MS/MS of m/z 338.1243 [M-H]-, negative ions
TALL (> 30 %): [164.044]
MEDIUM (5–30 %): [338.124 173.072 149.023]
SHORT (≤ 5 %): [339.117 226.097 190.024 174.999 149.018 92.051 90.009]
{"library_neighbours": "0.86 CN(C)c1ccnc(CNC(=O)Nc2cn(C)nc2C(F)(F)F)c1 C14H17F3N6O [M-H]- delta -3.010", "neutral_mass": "339.1307", "formula": "C15H16F3N5O", "precursor_ion": "C15H15F3N5O-", "smiles": "Cn1cc(NC(=O)NC2CCCc3cccnc32)c(C(F)(F)F)n1", "instrument": "Bruker timsTOF Pro 2", "collision_energy": "20/40/60 eV combined", "ccs": "179.5"}
